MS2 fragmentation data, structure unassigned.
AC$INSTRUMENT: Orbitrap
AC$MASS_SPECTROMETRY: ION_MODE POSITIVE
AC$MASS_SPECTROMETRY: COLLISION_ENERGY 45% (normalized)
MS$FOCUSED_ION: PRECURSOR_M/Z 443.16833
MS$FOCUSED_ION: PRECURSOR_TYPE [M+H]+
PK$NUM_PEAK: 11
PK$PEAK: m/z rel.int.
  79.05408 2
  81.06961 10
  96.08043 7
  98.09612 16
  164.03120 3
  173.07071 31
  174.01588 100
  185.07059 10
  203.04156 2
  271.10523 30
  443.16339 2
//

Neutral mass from [M+H]+: 443.16833 - 1.0073 = 442.1611 Da.
116 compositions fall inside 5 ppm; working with C23H21F3N4O2 (-1.4 ppm; RDBE 14).
Top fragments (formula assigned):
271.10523 C13H14F3N2O+, loss of C10H8N2O
185.07059 C11H9N2O+, loss of C12H13F3N2O
174.01588 C7H3F3NO+, loss of C16H19N3O
173.07071 C10H9N2O+, loss of C13H13F3N2O
98.09612 C6H12N+, loss of C17H10F3N3O2
96.08043 C6H10N+, loss of C17H12F3N3O2
81.06961 C6H9+, loss of C17H13F3N4O2
Substructure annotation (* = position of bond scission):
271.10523 *CC1CCN(C(=O)c2ccc(C(F)(F)F)nc2)CC1
185.07059 *Cn1nc(-c2ccccc2)ccc1=O
174.01588 *C(=O)c1ccc(C(F)(F)F)nc1
173.07071 *n1nc(-c2ccccc2)ccc1=O
Correct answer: O=C(c1ccc(C(F)(F)F)nc1)N1CCC(Cn2nc(-c3ccccc3)ccc2=O)CC1 with formula C23H21F3N4O2
